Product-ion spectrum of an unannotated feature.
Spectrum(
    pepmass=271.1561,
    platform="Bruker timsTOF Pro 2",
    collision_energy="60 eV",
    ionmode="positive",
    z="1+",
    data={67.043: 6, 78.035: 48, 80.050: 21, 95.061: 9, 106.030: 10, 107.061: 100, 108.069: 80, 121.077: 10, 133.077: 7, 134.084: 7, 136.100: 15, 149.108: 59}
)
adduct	[M+H]+
formula	C15H18N4O
smiles	O=C(NCCc1cn2c(n1)CCCC2)c1cccnc1
